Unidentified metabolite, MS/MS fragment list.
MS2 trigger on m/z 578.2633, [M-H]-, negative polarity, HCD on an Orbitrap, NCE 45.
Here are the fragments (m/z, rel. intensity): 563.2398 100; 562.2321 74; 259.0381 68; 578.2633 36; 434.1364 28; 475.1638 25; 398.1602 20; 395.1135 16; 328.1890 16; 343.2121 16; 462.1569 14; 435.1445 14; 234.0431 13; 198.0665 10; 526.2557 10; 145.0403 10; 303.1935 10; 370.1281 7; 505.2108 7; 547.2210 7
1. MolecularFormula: C30H38ClN7O3
2. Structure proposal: CNC(=O)c1ccccc1Nc1nc(Nc2ccc3c(c2OC)CCCC(N2CCN(CCO)CC2)C3)ncc1Cl
